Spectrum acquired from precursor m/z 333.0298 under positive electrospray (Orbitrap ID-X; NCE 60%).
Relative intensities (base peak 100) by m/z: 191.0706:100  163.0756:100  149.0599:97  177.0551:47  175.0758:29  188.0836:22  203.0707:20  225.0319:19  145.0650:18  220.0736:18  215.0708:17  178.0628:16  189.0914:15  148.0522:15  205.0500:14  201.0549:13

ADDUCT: [M+H]+
FORMULA: C14H14Cl2O5
NAME: 3-(3,3-dichloro-2-hydroxypropyl)-6,8-dimethoxyisochromen-1-one
SMILES: COc1cc(OC)c2c(=O)oc(CC(O)C(Cl)Cl)cc2c1
REPORTED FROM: Hamigera fusca
